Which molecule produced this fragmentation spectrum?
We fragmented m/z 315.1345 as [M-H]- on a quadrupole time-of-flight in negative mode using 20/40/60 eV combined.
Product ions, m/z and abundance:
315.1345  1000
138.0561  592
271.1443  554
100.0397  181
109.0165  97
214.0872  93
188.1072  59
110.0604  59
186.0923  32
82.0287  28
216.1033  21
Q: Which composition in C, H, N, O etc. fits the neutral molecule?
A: C17H20N2O4
Q: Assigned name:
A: 1-{1-[(4-methylphenyl)methyl]-5-oxopyrrolidine-3-amido}cyclopropane-1-carboxylic acid
Q: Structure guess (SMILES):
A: Cc1ccc(CN2CC(C(=O)NC3(C(=O)O)CC3)CC2=O)cc1
